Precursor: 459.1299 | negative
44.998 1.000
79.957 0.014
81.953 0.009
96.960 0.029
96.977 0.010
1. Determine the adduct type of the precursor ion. [M+HCOO]-
2. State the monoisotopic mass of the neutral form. 414.1315
3. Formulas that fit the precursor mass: C17H26Cl2F6 (+0.3 ppm), C22H22O8 (+0.6 ppm), C20H22ClF3N2O2 (-1.2 ppm), C22H26Cl2F2O (-2.8 ppm), C21H17F3N4O2 (+3.2 ppm); 99 CHNOPSFCl formulas within 5 ppm
4. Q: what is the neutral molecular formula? C22H22O8
5. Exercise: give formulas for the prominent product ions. 44.998 CHO2-
6. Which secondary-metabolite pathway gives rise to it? Shikimates and Phenylpropanoids > Lignans > Arylnaphthalene and aryltetralin lignans
7. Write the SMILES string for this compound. COc1cc(C2c3cc4c(cc3C(O)C3COC(=O)C23)OCO4)cc(OC)c1OC
8. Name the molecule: (-)-epipodophyllotoxin
9. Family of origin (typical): Berberidaceae
10. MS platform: Orbitrap ID-X, MSn scans merged into one pseudo-MS2
11. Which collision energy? NCE 15/20/40/60 merged
